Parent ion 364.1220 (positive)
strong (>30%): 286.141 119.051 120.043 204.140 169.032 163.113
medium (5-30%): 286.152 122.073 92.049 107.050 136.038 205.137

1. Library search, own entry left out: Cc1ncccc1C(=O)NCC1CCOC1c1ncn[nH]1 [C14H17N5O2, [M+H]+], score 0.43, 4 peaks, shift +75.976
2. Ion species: [M+H]+
3. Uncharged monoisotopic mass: 363.1140
4. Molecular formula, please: C18H21NO5S
5. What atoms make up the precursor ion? C18H22NO5S+
6. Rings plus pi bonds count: 9
7. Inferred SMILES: CCCOc1cc(C)c(C)cc1S(=O)(=O)Nc1cccc(C(=O)O)c1
8. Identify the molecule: 3-(4,5-dimethyl-2-propoxybenzenesulfonamido)benzoic acid
9. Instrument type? Bruker timsTOF Pro 2
10. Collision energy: stepped 20/40/60 eV
11. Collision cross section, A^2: 193.0
